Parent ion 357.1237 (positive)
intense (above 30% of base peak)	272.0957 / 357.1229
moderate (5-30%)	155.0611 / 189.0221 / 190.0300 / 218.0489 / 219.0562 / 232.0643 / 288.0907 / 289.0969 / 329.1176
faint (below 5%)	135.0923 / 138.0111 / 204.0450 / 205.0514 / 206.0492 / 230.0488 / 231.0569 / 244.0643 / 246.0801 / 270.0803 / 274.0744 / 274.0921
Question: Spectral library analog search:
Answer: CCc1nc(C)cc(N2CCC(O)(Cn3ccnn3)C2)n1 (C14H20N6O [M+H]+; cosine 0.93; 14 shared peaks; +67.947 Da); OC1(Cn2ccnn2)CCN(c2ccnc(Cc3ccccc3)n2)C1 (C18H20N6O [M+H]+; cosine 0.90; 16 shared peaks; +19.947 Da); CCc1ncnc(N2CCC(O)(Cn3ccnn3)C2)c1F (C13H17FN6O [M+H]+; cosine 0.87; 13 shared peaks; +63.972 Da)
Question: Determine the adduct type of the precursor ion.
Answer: [M+H]+
Question: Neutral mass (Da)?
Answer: 356.1152
Question: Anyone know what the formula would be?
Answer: C17H17ClN6O
Question: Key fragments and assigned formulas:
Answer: 288.0907 C15H15ClN3O+, 272.0957 C15H15ClN3+, 232.0643 C12H11ClN3+, 218.0489 C11H9ClN3+, 155.0611 C10H7N2+
Question: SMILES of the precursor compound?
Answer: OC1(Cn2ccnn2)CCN(c2ccnc(-c3cccc(Cl)c3)n2)C1
Question: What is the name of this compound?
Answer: 1-[2-(3-chlorophenyl)pyrimidin-4-yl]-3-[(1H-1,2,3-triazol-1-yl)methyl]pyrrolidin-3-ol
Question: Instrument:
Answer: Bruker timsTOF Pro 2
Question: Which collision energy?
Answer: 20/40/60 eV combined
Question: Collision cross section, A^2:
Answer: 185.5
